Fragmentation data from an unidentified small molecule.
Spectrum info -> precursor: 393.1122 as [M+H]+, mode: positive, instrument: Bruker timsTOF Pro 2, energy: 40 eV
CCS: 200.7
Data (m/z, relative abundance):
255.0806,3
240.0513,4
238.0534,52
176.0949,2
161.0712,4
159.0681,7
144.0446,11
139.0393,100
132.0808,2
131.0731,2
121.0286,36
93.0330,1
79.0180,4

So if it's [M+H]+, the molecule itself is 393.1122 - 1.0073 = 392.1049 Da.
Of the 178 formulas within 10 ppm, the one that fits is C18H20N2O6S (+1.8 ppm, RDBE 10).
Interpreting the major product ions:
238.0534 C11H12NO3S+, loss of C7H9NO3
159.0681 C10H9NO+, loss of C8H12NO5S
144.0446 C9H6NO+, loss of C9H15NO5S
139.0393 C7H7O3+, loss of C11H14N2O3S
121.0286 C7H5O2+, loss of C11H16N2O4S
79.0180 C5H3O+, loss of C13H18N2O5S
Taken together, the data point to Cc1oc(CNC(=O)c2ccc3c(c2)CC(C)N3S(C)(=O)=O)cc1C(=O)O (C18H20N2O6S).
